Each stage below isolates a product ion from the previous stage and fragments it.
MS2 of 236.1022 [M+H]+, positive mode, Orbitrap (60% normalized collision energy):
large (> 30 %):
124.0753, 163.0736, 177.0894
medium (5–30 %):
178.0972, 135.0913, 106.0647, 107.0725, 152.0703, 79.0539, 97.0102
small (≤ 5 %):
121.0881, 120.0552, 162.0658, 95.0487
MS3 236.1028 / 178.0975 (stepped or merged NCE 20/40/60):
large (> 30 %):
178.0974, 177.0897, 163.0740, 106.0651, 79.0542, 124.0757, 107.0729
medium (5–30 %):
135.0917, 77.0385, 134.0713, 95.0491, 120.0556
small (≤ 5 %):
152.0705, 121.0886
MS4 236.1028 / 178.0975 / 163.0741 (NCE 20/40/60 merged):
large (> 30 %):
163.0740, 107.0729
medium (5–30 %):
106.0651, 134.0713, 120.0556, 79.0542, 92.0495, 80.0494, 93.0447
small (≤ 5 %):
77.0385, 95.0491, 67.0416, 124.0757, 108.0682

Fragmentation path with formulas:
C11H14N3O3+, minus C2H2O2 gives C9H12N3O+, minus CH3 gives C8H9N3O+
Give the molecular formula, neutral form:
C11H13N3O3
What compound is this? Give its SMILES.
Cc1cc(C)c2c(OCC(=O)O)nn(C)c2n1
